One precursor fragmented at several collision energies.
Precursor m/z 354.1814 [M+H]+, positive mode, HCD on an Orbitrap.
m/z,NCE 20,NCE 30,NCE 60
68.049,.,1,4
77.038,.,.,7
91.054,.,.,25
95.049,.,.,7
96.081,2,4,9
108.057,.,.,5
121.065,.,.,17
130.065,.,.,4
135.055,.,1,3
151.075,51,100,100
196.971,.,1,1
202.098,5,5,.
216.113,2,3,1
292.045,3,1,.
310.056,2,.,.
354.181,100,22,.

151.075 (C9H11O2+) becomes the base peak at high energy, while 354.181 (C20H24N3O3+) holds that role at low energy.
FRAGMENTS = 151.075 C9H11O2+; 121.065 C8H9O+; 91.054 C7H7+
FORMULA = C20H23N3O3
SMILES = C1CN(Cc2cc(OC)cc(OC)c2)CCN1c1nc2ccccc2o1
